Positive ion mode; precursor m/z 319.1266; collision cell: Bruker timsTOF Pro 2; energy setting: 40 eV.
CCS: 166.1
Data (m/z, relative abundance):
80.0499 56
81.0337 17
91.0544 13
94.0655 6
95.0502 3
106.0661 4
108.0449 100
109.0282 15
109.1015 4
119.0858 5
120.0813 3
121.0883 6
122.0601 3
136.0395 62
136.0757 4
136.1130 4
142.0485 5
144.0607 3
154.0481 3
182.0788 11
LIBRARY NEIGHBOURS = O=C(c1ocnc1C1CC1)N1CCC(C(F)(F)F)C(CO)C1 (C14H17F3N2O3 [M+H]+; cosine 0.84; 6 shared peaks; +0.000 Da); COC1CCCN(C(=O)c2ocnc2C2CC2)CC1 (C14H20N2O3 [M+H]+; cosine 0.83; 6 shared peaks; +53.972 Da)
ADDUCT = [M+H]+
FORMULA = C14H17F3N2O3
PRECURSOR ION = C14H18F3N2O3+
SMILES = FC(F)(F)C1CN(C(=O)c2ocnc2C2CC2)CC(C)(C)O1
